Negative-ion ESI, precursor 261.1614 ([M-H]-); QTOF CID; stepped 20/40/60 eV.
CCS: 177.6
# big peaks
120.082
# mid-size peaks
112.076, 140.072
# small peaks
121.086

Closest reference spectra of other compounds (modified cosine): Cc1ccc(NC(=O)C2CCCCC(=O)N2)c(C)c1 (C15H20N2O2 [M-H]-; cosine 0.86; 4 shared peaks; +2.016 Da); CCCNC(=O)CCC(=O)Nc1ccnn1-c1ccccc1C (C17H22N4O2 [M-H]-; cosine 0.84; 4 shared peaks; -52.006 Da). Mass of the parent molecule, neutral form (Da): 262.1681. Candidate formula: C15H22N2O2. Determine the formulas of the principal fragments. 140.072 C7H10NO2-, 120.082 C8H10N-, 112.076 C6H10NO-. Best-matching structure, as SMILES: CCCNC(=O)CCC(=O)Nc1c(C)cccc1C.
